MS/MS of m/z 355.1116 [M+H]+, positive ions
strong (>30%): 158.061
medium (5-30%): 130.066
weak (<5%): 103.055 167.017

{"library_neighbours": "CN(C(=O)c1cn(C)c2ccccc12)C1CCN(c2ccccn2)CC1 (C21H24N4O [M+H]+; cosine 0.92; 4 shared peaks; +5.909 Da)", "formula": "C19H18N2O3S", "precursor_ion": "C19H19N2O3S+", "fragments": "158.061 C10H8NO+, 130.066 C9H8N+, 103.055 C8H7+", "smiles": "Cc1[nH]c2ccccc2c1C(=O)N(C)C1CS(=O)(=O)c2ccccc21", "instrument": "Bruker timsTOF Pro 2", "collision_energy": "40 eV", "ccs": "179.9"}
